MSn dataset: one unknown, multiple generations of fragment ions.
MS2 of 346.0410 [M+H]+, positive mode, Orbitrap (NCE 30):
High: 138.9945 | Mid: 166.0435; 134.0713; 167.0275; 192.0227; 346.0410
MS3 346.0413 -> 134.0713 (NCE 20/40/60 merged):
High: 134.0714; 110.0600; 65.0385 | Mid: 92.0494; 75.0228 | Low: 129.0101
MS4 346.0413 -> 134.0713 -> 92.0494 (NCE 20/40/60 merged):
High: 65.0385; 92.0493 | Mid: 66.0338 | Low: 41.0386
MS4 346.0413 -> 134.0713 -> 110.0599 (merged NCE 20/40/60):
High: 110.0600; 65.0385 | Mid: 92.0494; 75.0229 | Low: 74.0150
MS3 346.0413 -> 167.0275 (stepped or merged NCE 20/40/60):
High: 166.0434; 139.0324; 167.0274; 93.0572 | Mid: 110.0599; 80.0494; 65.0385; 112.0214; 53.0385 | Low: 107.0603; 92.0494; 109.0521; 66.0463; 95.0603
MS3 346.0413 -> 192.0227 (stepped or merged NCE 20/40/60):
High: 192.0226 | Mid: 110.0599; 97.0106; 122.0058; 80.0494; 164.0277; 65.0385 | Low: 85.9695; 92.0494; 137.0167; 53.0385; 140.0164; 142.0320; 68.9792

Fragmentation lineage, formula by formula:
C16H13ClN3O2S+ -(C9H5ClO2S)-> C7H8N3+ -(CH2N2)-> C6H6N+
C16H13ClN3O2S+ -(C8H7ClO)-> C8H6N3OS+
{"formula": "C16H12ClN3O2S", "smiles": "Cc1ccn2c(=O)nc(SCC(=O)c3ccc(Cl)cc3)nc2c1"}
